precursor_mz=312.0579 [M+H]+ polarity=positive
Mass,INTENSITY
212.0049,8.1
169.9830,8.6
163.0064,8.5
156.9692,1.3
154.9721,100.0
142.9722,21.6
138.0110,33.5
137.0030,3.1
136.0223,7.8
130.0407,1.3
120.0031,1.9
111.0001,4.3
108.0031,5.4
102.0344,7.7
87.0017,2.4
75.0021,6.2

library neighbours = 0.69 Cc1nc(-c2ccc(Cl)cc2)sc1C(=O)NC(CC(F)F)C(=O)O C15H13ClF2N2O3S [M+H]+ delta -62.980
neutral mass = 311.0495
candidate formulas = C13H11ClF5N (+1.9 ppm), C13H14ClN3O2S (+3.5 ppm), C7H16ClF2N3O4S (-3.8 ppm); 71 CHNOPSFCl formulas within 10 ppm
formula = C13H14ClN3O2S
precursor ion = C13H15ClN3O2S+
smiles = C(OC(C)C)C(=O)Nc1nsc(-c2ccccc2Cl)n1
instrument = Bruker timsTOF Pro 2
collision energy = 60 eV
ccs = 167.0
